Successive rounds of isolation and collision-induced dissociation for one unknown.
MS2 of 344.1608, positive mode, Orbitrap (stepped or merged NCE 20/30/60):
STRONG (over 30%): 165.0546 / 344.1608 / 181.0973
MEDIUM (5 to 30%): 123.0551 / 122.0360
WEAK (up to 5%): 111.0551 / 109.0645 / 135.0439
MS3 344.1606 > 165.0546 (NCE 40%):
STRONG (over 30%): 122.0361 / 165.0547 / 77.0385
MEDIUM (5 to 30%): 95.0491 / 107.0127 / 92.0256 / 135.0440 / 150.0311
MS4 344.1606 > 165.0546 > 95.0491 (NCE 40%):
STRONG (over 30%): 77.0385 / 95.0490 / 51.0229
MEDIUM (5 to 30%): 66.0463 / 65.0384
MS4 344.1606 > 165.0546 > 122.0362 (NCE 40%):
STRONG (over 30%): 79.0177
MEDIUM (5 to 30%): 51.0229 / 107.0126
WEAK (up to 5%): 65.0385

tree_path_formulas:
C18H22N3O4+ -(C9H13N3O)-> C9H9O3+ -(C3H2O2)-> C6H7O+
C18H22N3O4+ -(C9H13N3O)-> C9H9O3+ -(C2H3O)-> C7H6O2+
- Which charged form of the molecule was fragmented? [M+H]+
- So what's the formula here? C18H21N3O4
- Enter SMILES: COc1ccc(C(=O)N2CC(Cn3nc(C)ccc3=O)C2)c(OC)c1
